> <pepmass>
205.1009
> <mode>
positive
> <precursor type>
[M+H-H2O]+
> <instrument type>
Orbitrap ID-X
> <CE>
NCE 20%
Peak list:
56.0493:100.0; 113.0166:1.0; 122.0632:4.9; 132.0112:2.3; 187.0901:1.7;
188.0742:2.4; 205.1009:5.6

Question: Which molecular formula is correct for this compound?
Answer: C8H18N2O3S
Question: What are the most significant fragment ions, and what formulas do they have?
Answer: 122.0632 C4H12NOS+, 56.0493 C3H6N+
Question: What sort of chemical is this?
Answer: Organic acids and derivatives > Carboxylic acids and derivatives > Amino acids, peptides, and analogues
Question: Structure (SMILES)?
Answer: CCCCS(=N)(=O)CCC(N)C(=O)O
